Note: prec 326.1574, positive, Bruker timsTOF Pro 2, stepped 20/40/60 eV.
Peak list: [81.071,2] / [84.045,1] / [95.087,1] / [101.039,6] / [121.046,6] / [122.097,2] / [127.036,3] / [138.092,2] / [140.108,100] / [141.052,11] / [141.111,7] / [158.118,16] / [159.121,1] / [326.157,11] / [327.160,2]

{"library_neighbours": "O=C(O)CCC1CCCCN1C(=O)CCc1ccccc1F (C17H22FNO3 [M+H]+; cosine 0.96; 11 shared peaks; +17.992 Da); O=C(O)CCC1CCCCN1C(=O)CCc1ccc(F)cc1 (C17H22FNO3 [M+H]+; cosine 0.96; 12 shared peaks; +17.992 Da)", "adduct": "[M+H]+", "neutral_mass": "325.1489", "formula": "C17H21F2NO3", "fragments": "158.118 C8H16NO2+, 141.052 C8H7F2+, 140.108 C8H14NO+", "smiles": "O=C(O)CCC1CCCCN1C(=O)CCc1cc(F)ccc1F"}
